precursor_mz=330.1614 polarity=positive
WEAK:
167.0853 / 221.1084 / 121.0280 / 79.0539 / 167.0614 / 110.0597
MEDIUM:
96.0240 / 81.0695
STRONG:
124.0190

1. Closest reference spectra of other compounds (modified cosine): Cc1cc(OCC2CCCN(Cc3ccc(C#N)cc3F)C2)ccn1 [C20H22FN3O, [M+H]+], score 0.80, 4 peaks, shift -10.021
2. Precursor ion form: [M+H]+
3. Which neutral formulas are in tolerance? C18H20FN3O2 (+0.5 ppm), C8H18F3N9O2 (+1.7 ppm), C10H24FN5O4S (+2.5 ppm), C13H20F5N3O (+4.5 ppm); 19 CHNOPSFCl formulas within 5 ppm
4. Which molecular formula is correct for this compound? C18H20FN3O2
5. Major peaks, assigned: 124.0190 C6H3FNO+, 96.0240 C5H3FN+, 81.0695 C6H9+
6. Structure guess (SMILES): Cc1cccc(OCC2CCCN(C(=O)c3ccncc3F)C2)n1
7. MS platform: Orbitrap ID-X
8. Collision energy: 60% (normalized)
